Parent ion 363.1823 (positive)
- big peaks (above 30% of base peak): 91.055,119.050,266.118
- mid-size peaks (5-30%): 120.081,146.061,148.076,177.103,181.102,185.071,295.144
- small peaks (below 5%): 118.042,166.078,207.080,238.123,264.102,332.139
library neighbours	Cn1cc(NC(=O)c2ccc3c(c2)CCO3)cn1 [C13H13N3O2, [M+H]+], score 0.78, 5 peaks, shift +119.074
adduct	[M+H]+
formula	C21H22N4O2
fragments	266.118 C17H16NO2+, 119.050 C8H7O+, 91.055 C7H7+
diagnostic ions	91.055 = benzyl/tropylium
groups	amide; benzene ring; pyrazole
smiles	CNC(=O)c1ccc(CN(C)C(=O)c2ccc(Cn3cccn3)cc2)cc1
instrument	Bruker timsTOF Pro 2
collision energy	40 eV
ccs	180.9
